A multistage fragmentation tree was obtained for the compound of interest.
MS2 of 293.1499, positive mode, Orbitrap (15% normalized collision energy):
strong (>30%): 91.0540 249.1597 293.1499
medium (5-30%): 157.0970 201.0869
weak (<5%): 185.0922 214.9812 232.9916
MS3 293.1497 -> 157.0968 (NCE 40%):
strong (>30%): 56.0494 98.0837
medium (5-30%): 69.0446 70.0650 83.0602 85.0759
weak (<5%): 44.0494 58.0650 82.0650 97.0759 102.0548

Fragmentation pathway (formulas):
C15H21N2O4+ -(C8H8O2)-> C7H13N2O2+
Q: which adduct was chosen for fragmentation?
[M+H]+
Assigned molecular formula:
C15H20N2O4
Canonical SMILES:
O=C(O)CN1CCCN(C(=O)OCc2ccccc2)CC1
